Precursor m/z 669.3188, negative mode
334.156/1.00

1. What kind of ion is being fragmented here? [2M-H]-
2. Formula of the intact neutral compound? C20H21N3O2
3. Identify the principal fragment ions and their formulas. 334.156 C20H20N3O2-
4. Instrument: Bruker timsTOF Pro 2
5. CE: 20 eV
6. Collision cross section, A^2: 264.9
